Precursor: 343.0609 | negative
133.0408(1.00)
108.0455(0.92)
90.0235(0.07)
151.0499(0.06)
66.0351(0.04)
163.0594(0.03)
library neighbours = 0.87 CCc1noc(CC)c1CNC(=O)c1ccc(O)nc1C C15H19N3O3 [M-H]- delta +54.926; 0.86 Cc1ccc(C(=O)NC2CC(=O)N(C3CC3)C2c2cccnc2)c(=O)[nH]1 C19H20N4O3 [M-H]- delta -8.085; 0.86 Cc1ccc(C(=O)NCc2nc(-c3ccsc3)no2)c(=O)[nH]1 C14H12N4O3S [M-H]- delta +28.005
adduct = [M-H]-
formula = C16H13ClN4O3
smiles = Cc1ccc(C(=O)NCc2nc(-c3ccc(Cl)cc3)no2)c(=O)[nH]1
instrument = Bruker timsTOF Pro 2
collision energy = 60 eV
ccs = 187.6
